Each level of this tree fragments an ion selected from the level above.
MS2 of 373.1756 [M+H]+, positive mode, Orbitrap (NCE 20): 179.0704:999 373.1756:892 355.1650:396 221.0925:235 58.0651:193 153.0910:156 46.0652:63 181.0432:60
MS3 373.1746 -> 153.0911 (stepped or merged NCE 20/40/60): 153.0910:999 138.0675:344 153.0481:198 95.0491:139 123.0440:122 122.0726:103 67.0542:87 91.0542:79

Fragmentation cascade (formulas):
C20H25N2O5+ -(C11H12N2O3)-> C9H13O2+
1. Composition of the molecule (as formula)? C20H24N2O5
2. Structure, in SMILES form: c1ccc(OCC(=O)N(C)C)cc1NC(=O)c1cc(OC)c(C)c(OC)c1
